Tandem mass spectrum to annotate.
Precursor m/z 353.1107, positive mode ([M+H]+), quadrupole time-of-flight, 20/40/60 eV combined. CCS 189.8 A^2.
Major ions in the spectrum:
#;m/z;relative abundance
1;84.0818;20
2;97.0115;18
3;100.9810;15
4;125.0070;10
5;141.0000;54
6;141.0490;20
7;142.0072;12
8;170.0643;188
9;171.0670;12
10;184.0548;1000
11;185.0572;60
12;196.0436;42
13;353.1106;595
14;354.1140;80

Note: [M+H]+ assumed; M = 353.1107 - 1.0073 = 352.1034 Da.
We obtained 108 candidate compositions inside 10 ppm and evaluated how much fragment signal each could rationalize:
C17H15F3N2O3 -0.2 ppm, 94%
C12H21FN4O3S2 -1.4 ppm, 95%
C15H20N4O2S2 +1.9 ppm, 95%
C13H25N2O3PS2 -2.8 ppm, 95%
C13H22FN2O4PS +3.5 ppm, 95%
Rather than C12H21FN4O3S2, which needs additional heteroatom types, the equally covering C15H20N4O2S2 is selected (+1.9 ppm, RDBE 8).
Candidate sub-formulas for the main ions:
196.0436 C9H10NO2S+, loss of C6H11N3S
184.0548 C7H10N3OS+, loss of C8H11NOS
170.0643 C8H12NOS+, loss of C7H9N3OS
The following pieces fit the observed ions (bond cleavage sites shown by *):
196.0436 *C(=O)N1CCOC(c2ccsc2)C1
184.0548 *C(=O)Nc1nnc(CCCC)s1
170.0643 *N1CCOC(c2ccsc2)C1
Match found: C15H20N4O2S2 / CCCCc1nnc(NC(=O)N2CCOC(c3ccsc3)C2)s1
